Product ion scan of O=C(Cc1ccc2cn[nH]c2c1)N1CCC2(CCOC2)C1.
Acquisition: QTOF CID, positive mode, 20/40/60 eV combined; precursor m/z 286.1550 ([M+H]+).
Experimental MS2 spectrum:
mz	rel. int.	Annotation
286.1558	100	C16H20N3O2+
131.0608	62	C8H7N2+
128.1074	46	C7H14NO+
77.0393	9	C6H5+
159.0558	7	C9H7N2O+
104.0505	3	C7H6N+
81.0706	3	C6H9+
103.0547	3
79.0551	2	C6H7+
110.0970	2	C7H12N+
93.0706	2	C7H9+
CCS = 172.9
